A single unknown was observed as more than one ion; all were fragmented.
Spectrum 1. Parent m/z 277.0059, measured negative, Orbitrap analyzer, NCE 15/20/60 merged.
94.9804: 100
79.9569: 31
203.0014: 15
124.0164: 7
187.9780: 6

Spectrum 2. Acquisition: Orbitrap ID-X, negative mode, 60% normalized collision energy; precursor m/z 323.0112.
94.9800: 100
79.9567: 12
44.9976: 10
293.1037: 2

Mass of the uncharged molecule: 278.0132 from 277.0059 as [M-H]-, 278.0130 from 323.0112 as [M+HCOO]-.
Question: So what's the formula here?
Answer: C6H14O8S2
Question: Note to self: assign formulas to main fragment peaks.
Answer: from the [M-H]- precursor, 94.9804 CH3O3S-, 79.9569 O3S-
Question: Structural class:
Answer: Organosulfonic acids and derivatives
Question: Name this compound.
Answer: Treosulfan
Question: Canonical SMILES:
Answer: CS(=O)(=O)OCC(O)C(O)COS(C)(=O)=O
